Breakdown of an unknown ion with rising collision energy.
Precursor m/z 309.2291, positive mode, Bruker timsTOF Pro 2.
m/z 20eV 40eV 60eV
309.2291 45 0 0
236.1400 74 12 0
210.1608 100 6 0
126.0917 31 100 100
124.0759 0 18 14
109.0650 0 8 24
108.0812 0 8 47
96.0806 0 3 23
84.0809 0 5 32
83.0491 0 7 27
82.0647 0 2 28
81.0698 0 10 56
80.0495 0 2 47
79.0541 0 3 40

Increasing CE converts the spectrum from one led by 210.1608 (C11H20N3O+) to one led by 126.0917 (C7H12NO+).
{"adduct": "[M+H]+", "fragments": "236.1400 C12H18N3O2+, 210.1608 C11H20N3O+, 126.0917 C7H12NO+, 124.0759 C7H10NO+, 109.0650 C7H9O+, 108.0812 C7H10N+, 96.0806 C6H10N+, 84.0809 C5H10N+", "formula": "C16H28N4O2", "smiles": "CC(C)CNC(=O)N1CCCC(CC(=O)NCC(C)C#N)C1"}
